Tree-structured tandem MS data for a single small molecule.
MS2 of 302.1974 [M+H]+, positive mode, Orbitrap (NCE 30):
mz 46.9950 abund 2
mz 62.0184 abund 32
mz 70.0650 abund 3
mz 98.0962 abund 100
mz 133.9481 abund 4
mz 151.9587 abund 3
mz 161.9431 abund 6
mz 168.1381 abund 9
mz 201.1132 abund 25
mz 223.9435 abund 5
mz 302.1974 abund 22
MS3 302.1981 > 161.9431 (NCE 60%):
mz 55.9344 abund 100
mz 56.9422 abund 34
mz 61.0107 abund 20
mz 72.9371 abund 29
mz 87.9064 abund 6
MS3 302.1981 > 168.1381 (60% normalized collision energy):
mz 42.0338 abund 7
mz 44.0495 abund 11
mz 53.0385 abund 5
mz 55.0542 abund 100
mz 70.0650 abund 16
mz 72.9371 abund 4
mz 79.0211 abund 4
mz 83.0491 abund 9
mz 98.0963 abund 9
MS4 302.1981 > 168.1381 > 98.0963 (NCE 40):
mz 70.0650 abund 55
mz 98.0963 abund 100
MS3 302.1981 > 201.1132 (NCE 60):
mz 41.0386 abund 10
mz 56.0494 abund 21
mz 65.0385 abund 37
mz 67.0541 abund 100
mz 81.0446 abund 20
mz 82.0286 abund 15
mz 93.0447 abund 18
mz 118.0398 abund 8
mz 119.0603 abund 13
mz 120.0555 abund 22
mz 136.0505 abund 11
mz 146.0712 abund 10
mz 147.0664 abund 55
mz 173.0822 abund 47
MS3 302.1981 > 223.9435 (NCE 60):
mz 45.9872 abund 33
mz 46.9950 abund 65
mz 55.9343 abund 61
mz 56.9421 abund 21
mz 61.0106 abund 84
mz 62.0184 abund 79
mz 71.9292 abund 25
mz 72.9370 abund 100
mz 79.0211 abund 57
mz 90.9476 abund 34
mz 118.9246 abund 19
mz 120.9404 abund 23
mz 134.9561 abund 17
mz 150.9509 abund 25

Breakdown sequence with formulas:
C16H24N5O+ -(C6H6N4)-> C10H18NO+ -(C4H6O)-> C6H12N+
C16H24N5O+ -(C5H11NO)-> C11H13N4+
Question: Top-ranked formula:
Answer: C16H23N5O
Question: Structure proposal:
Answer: c1cc2c(NC3CCN(CC4CCOC4)CC3)ncnn2c1
